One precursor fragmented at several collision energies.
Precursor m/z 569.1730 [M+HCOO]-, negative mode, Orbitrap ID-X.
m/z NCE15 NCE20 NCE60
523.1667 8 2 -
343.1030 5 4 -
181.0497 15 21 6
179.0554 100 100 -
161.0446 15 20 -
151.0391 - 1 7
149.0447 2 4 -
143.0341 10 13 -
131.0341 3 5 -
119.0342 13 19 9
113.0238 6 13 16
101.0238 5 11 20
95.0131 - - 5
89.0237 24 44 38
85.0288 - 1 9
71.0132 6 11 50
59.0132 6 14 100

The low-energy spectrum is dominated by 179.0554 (C6H11O6-), the high-energy spectrum by 59.0132 (C2H3O2-).
Q: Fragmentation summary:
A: 181.0497 C9H9O4-, 179.0554 C6H11O6-, 161.0446 C6H9O5-, 143.0341 C6H7O4-, 119.0342 C4H7O4-, 113.0238 C5H5O3-, 101.0238 C4H5O3-, 89.0237 C3H5O3-
Q: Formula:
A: C21H32O15
Q: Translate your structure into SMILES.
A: OCC1OC(OCC2OC(OC3OC=CC4C(O)C5OC5(CO)C34)C(O)C(O)C2O)C(O)C(O)C1O
Q: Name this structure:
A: Rehmannioside A
Q: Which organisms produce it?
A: Rehmannia glutinosa
